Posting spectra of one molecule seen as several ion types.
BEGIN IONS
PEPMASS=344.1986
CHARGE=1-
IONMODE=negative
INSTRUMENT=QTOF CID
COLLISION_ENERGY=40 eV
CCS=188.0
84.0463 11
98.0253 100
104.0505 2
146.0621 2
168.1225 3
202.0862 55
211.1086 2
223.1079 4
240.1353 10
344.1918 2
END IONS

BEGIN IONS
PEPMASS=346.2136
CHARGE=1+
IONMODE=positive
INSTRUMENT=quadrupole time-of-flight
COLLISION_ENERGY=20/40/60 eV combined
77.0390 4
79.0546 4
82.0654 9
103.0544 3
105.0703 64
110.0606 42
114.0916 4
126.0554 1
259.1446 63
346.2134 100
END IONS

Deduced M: 345.2059 from 344.1986 as [M-H]-, 345.2063 from 346.2136 as [M+H]+.
FORMULA	C19H27N3O3
FRAGMENTS	from the [M-H]- precursor, 240.1353 C11H18N3O3-; 223.1079 C11H15N2O3-; 202.0862 C12H12NO2-; 98.0253 C4H4NO2-; 84.0463 C4H6NO-
SMILES	Cc1ccccc1CNC(=O)C1CC(=O)N(CCN2CCOCC2)C1
NAME	N-[(2-methylphenyl)methyl]-1-[2-(morpholin-4-yl)ethyl]-5-oxopyrrolidine-3-carboxamide
